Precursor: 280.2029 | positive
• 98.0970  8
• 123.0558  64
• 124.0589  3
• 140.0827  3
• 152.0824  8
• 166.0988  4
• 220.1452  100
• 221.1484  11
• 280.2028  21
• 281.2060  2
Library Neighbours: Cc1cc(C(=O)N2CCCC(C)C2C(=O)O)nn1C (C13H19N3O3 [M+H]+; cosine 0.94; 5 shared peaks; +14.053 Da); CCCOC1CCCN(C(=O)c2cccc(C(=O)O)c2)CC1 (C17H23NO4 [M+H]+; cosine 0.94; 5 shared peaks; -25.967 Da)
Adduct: [M+H]+
Neutral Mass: 279.1947
Formula: C15H25N3O2
Rdbe: 5
Smiles: CCCOC1CCCN(C(=O)c2n[nH]c(C)c2C)CC1
Instrument: Bruker timsTOF Pro 2
Collision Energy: 20 eV
Ccs: 166.6
